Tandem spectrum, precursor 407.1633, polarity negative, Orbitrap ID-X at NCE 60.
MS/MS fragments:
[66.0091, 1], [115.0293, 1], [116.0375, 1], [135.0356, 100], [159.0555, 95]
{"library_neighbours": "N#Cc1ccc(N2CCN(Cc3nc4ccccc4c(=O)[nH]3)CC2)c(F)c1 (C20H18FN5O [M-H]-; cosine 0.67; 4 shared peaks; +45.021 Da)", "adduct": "[M-H]-", "candidate_formulas": "C21H21FN6O2 (-1.0 ppm), C23H24F4O2 (-1.6 ppm), C11H30FN6O5PS (-3.5 ppm); 75 CHNOPSFCl formulas within 5 ppm", "formula": "C21H21FN6O2", "smiles": "O=C(C)c1cccc(Nc2nc(Nc3cccc(F)c3)nc(N3CCOCC3)n2)c1"}
